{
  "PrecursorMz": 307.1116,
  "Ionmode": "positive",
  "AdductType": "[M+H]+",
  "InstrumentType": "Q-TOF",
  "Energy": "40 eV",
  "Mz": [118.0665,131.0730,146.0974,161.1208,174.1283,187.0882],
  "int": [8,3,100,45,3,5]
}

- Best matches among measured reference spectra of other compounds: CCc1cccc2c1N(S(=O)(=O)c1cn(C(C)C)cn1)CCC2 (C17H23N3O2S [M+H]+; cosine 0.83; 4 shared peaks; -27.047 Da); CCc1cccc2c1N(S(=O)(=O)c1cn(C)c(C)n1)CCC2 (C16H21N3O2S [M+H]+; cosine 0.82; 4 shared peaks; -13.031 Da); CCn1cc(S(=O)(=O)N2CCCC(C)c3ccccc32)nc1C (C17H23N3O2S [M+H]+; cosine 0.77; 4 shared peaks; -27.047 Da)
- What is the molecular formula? C15H18N2O3S
- Tentative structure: CC1(C)CCN(S(=O)(=O)Cc2ccon2)c2ccccc21
